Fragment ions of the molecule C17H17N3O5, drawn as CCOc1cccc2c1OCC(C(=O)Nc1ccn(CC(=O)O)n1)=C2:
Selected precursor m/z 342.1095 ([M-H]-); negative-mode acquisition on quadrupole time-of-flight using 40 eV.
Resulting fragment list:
major, over 30%: 146.0368 [C7H4N3O-] / 147.0448 [C9H7O2-] / 175.0759 [C11H11O2-] | moderate, 5 to 30%: 108.0218 [C4H2N3O-] / 109.0287 [C6H5O2-] / 119.0481 / 225.0299 / 240.0526
CCS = 194.9
